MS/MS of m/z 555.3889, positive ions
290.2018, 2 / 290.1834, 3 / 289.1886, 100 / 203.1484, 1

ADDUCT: [2M+Na]+
FORMULA: C15H26N2O2
FRAGMENTS: 289.1886 C15H26N2NaO2+
INSTRUMENT: Bruker timsTOF Pro 2
COLLISION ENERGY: 60 eV
CCS: 257.1
